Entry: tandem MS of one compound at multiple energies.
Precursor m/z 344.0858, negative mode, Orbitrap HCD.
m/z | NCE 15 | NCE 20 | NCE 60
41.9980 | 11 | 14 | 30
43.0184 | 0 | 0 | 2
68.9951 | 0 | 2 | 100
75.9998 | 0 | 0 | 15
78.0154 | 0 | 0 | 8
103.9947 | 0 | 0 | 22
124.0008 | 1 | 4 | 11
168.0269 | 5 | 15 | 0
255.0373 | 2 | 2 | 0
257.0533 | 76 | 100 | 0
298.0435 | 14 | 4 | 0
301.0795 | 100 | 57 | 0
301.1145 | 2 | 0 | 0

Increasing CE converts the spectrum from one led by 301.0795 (C13H12F3N2O3-) to one led by 68.9951 (CF3-).
- Note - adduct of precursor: [M-H]-
- Write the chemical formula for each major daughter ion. 301.0795 C13H12F3N2O3-, 298.0435 C12H7F3N3O3-, 103.9947 C3F2NO-, 75.9998 C2F2N-, 68.9951 CF3-, 41.9980 CNO-
- Elemental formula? C14H14F3N3O4
- Inferred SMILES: CCOC(=O)NC1(C(F)(F)F)NC(=O)N(c2ccc(C)cc2)C1=O
